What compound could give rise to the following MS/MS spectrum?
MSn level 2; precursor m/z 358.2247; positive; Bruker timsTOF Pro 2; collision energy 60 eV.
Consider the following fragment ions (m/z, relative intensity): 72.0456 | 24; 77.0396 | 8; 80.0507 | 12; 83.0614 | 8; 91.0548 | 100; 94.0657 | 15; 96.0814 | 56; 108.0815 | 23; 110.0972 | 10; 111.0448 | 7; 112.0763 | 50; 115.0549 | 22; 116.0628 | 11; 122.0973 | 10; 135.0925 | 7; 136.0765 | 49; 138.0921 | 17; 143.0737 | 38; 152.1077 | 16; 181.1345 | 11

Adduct [M+H]+ -> M = 358.2247 - 1.0073 = 357.2174 Da
Exam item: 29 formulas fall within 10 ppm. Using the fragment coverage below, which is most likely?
C16H28FN5O3 -0.5 ppm, 91%
C17H32N3O3P -2.0 ppm, 91%
C19H27N5O2 +2.7 ppm, 93%
C16H31N5O2S -6.8 ppm, 81%
Assigned: C19H27N5O2; ppm error +2.7; rings + double bonds 9.
Annotated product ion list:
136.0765 C8H10NO+, loss of C11H18N4O
112.0763 C6H10NO+, loss of C13H18N4O
96.0814 C6H10N+, loss of C13H18N4O2
91.0548 C7H7+, loss of C12H21N5O2; benzyl/tropylium
72.0456 C3H6NO+, loss of C16H22N4O
Substructure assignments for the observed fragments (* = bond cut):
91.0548 *Cc1ccccc1
72.0456 *C(=O)N(C)C
The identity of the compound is CN(C)C(=O)CC1(O)CCCN(Cc2cnnn2Cc2ccccc2)C1, formula C19H27N5O2.
